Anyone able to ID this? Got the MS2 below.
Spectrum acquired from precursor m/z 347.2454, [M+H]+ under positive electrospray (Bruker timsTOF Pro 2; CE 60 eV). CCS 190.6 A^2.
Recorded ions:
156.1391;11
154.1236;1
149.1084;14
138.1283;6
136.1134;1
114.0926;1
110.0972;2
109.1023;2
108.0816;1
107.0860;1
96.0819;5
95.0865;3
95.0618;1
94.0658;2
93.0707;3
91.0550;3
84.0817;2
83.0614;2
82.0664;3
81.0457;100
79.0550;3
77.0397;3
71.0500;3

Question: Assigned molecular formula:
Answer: C19H30N4O2
Question: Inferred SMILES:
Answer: O=C(NCc1ccn(C2CCCC2)n1)N1CCC(C2CCCO2)CC1
